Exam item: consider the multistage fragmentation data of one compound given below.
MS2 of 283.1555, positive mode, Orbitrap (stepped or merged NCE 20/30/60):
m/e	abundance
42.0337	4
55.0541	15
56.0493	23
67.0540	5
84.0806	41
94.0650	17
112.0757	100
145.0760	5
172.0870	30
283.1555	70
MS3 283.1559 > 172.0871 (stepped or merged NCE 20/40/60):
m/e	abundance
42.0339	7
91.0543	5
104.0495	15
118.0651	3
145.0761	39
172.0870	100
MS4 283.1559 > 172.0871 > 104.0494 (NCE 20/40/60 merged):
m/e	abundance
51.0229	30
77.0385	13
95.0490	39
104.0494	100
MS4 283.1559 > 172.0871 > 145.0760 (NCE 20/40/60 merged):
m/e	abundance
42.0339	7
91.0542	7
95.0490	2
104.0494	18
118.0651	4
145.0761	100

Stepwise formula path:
C16H19N4O+ -(C6H9NO)-> C10H10N3+ -(CHN)-> C9H9N2+
Question: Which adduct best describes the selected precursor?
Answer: [M+H]+
Question: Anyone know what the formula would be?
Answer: C16H18N4O
Question: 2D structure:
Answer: O=C(Nc1cnc(-c2ccccc2)nc1)C1CCNCC1
